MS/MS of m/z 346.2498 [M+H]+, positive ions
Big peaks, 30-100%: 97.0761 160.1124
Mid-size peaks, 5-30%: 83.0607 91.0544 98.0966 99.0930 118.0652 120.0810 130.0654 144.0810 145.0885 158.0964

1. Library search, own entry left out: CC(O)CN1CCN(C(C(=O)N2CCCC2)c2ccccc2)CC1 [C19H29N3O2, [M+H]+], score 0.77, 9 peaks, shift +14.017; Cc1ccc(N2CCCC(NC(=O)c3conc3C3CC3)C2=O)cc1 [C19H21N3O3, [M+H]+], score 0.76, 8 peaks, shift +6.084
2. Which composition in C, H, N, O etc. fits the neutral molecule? C20H31N3O2
3. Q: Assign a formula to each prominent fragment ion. 160.1124 C11H14N+; 158.0964 C11H12N+; 118.0652 C8H8N+; 97.0761 C5H9N2+; 91.0544 C7H7+
4. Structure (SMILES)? Cc1ccc(N2CCCC(N3CCN(CC(C)(C)O)CC3)C2=O)cc1
5. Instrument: Bruker timsTOF Pro 2
6. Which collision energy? 60 eV
7. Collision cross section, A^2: 182.2
